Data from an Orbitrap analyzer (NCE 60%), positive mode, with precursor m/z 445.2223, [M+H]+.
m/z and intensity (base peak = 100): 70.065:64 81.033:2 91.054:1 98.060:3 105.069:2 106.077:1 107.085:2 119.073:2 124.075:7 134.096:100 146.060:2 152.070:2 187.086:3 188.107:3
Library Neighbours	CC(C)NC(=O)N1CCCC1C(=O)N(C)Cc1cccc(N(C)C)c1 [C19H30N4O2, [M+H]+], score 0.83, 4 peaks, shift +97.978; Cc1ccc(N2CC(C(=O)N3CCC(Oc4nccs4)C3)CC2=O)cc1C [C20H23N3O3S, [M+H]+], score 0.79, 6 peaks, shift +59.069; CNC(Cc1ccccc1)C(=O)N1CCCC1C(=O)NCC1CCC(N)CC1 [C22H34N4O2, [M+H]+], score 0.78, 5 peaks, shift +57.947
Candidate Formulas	C23H34F2O4S (+1.0 ppm), C26H28N4O3 (-2.5 ppm), C19H34ClN6O2P (-4.3 ppm); 74 CHNOPSFCl formulas within 5 ppm
Formula	C26H28N4O3
Groups	amide, lactam, benzene ring, pyrrolidine
Smiles	Cc1ccc(-c2noc(C3CCCN3C(=O)C3CC(=O)N(c4ccc(C)c(C)c4)C3)n2)cc1
Name	1-(3,4-DIMETHYLPHENYL)-4-{2-[3-(4-METHYLPHENYL)-1,2,4-OXADIAZOL-5-YL]PYRROLIDINE-1-CARBONYL}PYRROLIDIN-2-ONE
